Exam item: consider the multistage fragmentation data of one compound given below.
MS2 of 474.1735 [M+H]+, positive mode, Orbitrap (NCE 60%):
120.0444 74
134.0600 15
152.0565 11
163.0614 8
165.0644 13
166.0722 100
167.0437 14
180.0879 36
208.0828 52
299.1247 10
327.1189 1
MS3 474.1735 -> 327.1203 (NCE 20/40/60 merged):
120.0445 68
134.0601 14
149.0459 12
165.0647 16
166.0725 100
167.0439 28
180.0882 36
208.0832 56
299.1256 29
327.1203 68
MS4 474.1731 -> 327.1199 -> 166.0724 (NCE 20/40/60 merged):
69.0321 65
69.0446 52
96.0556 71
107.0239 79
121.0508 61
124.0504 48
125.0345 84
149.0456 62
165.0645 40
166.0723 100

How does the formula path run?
C20H24N7O7+ -(C5H9NO4)-> C15H15N6O3+ -(C9H7NO2)-> C6H8N5O+
FORMULA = C20H23N7O7
NP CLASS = Alkaloids > Pseudoalkaloids
SMILES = Nc1nc(=O)c2c([nH]1)NCC(CNc1ccc(C(=O)NC(CCC(=O)O)C(=O)O)cc1)N2C=O
NAME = Calcium levofolinate
MAIN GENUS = Homo
